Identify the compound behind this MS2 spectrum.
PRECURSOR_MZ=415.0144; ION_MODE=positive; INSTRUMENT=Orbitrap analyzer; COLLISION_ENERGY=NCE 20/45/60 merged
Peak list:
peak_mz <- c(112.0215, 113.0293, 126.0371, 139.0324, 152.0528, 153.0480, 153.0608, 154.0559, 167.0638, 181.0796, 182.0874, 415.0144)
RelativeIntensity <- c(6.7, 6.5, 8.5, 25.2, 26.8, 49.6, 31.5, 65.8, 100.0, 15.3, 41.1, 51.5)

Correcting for [M+H]+, the parent compound comes out at 415.0144 - 1.0073 = 414.0071 Da.
Allowing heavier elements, C16H19BrN2O2S2 fits at 0.0 ppm (RDBE 8).
Fragment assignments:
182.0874 C9H14N2S+, loss of C7H6BrO2S
167.0638 C8H11N2S+, loss of C8H9BrO2S
154.0559 C7H10N2S+, loss of C9H10BrO2S
153.0608 C8H11NS+, loss of C8H9BrNO2S
153.0480 C7H9N2S+, loss of C9H11BrO2S
152.0528 C8H10NS+, loss of C8H10BrNO2S
139.0324 C6H7N2S+, loss of C10H13BrO2S
Fragments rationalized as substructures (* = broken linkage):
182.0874 *N(C)C1CCCc2nc(C)sc21
153.0608 *C1CCCc2nc(C)sc21
152.0528 *C1CCCc2nc(C)sc21
This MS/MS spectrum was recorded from Cc1ccc(Br)c(S(=O)(=O)N(C)C2CCCc3nc(C)sc32)c1, which has the formula C16H19BrN2O2S2.
